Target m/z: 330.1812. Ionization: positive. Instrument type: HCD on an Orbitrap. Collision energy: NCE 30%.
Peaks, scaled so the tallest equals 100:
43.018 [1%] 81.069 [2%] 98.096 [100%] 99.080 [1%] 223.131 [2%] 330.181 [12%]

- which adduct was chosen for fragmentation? [M+H]+
- Provide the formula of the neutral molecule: C18H23N3O3
- Give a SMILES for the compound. CCOC(=O)c1[nH]c2ccccc2c1NC(=O)CN1CCCCC1
